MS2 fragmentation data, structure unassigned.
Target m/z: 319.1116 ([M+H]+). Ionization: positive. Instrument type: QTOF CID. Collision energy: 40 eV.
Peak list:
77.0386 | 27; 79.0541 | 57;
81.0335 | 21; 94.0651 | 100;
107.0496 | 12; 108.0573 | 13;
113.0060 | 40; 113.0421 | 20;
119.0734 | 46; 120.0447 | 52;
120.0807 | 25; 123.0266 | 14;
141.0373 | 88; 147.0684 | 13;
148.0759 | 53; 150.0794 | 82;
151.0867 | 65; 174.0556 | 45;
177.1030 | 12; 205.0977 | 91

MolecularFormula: C16H18N2O3S. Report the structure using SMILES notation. CNC(=O)c1cccc(NC(=O)C(C)Sc2ccoc2C)c1.
